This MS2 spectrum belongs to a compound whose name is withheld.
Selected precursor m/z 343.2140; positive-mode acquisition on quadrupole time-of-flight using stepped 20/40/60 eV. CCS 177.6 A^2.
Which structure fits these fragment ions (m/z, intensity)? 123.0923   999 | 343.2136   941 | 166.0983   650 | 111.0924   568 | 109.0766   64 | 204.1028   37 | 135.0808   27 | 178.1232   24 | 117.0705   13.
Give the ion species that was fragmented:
[M+H]+
Give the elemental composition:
C19H26N4O2
Which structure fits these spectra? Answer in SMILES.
Cc1nn(C)c(C)c1CNC(=O)N1CCOC(C)(c2ccccc2)C1
Structure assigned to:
2-methyl-2-phenyl-N-[(1,3,5-trimethyl-1H-pyrazol-4-yl)methyl]morpholine-4-carboxamide
